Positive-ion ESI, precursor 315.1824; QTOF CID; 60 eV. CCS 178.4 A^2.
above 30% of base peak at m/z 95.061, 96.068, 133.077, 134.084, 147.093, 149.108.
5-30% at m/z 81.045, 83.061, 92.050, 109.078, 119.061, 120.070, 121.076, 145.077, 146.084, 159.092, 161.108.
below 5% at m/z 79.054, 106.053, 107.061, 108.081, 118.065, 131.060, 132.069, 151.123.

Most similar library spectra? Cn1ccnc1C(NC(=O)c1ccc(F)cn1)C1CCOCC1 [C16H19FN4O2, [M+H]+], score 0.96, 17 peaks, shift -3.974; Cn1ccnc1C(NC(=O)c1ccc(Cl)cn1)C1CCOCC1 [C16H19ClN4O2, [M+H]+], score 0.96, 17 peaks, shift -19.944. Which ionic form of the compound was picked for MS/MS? [M+H]+. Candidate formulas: C9H24ClFN8O (+1.8 ppm), C17H22N4O2 (+2.7 ppm), C11H24F2N4O4 (-4.6 ppm), C14H28F2O3S (+7.6 ppm); 27 CHNOPSFCl formulas within 10 ppm. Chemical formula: C17H22N4O2. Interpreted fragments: 149.108 C9H13N2+; 147.093 C9H11N2+; 133.077 C8H9N2+. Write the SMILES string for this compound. Cc1cccc(C(=O)NC(c2nccn2C)C2CCOCC2)n1.
